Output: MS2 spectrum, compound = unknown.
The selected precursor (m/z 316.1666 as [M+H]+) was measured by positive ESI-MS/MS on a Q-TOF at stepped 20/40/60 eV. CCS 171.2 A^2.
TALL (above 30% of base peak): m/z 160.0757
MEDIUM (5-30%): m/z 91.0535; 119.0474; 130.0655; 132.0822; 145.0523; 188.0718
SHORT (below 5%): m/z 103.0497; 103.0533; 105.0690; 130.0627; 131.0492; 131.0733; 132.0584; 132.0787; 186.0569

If [M+H]+ is correct, the neutral compound is 316.1666 - 1.0073 = 315.1593 Da.
Accurate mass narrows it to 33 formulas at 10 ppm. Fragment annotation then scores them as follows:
C10H21N9OS +1.1 ppm, 97%
C17H21N3O3 +3.3 ppm, 100%
C11H22N7O2P +6.5 ppm, 85%
C10H18FN9O2 +8.2 ppm, 98%
C12H19F2N7O -8.2 ppm, 86%
Scoring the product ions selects C17H21N3O3 (mass error +3.3 ppm, RDBE 9).
Assign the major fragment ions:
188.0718 C11H10NO2+, loss of C6H12N2O
160.0757 C10H10NO+, loss of C7H12N2O2
145.0523 C9H7NO+, loss of C8H15N2O2
132.0822 C9H10N+, loss of C8H12N2O3
130.0655 C9H8N+, loss of C8H14N2O3
119.0474 C8H7O+, loss of C9H15N3O2
91.0535 C7H7+, loss of C10H15N3O3; benzyl/tropylium
Which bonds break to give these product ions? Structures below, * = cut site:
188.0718 *C(=O)CN1CCc2ccccc2C1=O
160.0757 *CN1CCc2ccccc2C1=O
145.0523 *N1CCc2ccccc2C1=O
119.0474 *Cc1ccccc1C(*)=O
Output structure CC1CN(C(=O)CN2CCc3ccccc3C2=O)CC1C(N)=O, formula C17H21N3O3.
